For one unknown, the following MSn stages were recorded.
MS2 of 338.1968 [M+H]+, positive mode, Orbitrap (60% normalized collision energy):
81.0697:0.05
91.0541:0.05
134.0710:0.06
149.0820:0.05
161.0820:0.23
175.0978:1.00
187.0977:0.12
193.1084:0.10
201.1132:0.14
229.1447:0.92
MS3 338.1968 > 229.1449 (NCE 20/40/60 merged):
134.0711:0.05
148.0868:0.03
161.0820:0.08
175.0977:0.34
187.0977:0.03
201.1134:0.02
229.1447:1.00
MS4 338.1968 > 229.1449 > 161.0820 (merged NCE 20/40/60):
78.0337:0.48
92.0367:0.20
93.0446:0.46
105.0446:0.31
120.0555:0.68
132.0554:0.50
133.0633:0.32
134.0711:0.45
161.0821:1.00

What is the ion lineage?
C19H24N5O+ -(C6H7NO)-> C13H17N4+ -(C5H8)-> C8H9N4+
Which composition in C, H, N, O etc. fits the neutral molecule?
C19H23N5O
Any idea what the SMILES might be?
Cc1cccc(OCC2CCCN(c3nc4cccnc4n3C)C2)n1
